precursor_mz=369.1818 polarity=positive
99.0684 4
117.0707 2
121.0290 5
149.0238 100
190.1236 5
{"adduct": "[M+H]+", "candidate_formulas": "C16H27F3N2O2S (0.0 ppm), C21H24N2O4 (+2.5 ppm), C11H22F6N6O (-3.8 ppm), C10H25F4N6O2P (+8.8 ppm); 67 CHNOPSFCl formulas within 10 ppm", "formula": "C21H24N2O4", "fragments": "190.1236 C12H16NO+, 149.0238 C8H5O3+, 121.0290 C7H5O2+", "rdbe": "11", "smiles": "c1cccc(C2C(CN(C)C(=O)c3ccc(C(=O)O)cc3)OCCN2C)c1", "instrument": "Bruker timsTOF Pro 2", "collision_energy": "40 eV", "ccs": "193.8"}
